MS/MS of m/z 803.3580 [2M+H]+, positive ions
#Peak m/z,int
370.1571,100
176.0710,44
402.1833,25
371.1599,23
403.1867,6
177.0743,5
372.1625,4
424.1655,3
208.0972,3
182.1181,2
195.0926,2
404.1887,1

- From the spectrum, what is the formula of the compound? C21H24FN3O4
- Structure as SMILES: CCCc1c(C(=O)Nc2ccc(F)c(N3CCCC3=O)c2)[nH]c(C)c1C(=O)OC
- Which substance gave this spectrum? methyl 5-{[4-fluoro-3-(2-oxopyrrolidin-1-yl)phenyl]carbamoyl}-2-methyl-4-propyl-1H-pyrrole-3-carboxylate
- MS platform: Bruker timsTOF Pro 2
- Energy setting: stepped 20/40/60 eV
- Collision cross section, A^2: 276.7
